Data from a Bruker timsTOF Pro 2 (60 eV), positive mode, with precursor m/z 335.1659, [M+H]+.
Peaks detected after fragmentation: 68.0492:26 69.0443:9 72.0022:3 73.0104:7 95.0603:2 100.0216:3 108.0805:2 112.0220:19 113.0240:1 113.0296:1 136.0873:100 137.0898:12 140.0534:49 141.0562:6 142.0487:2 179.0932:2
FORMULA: C15H22N6OS
SMILES: CCC(NC(=O)NC1CCCn2nc(C)nc21)c1nc(C)cs1
